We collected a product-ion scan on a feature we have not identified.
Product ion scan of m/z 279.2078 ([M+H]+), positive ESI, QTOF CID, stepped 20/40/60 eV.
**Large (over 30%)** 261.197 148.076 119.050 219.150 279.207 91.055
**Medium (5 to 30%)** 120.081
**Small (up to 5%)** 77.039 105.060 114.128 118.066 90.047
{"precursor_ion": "C16H27N2O2+", "diagnostic_ions": "91.055 = benzyl/tropylium; 77.039 = phenyl", "formula": "C16H26N2O2", "groups": "amide, alcohol, tertiary amine, benzene ring", "smiles": "CNC(=O)c1cccc(CN(CC(C)(C)O)C(C)C)c1"}
